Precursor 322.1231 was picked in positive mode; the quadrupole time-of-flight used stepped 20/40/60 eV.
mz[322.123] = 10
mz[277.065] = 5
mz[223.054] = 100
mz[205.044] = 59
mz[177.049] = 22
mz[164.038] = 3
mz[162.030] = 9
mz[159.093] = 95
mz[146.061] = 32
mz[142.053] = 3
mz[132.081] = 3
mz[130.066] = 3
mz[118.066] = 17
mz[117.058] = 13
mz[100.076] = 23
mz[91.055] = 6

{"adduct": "[M+H]+", "formula": "C15H19N3O3S", "smiles": "CCNC(=O)CCS(=O)(=O)c1nccn1-c1cccc(C)c1"}
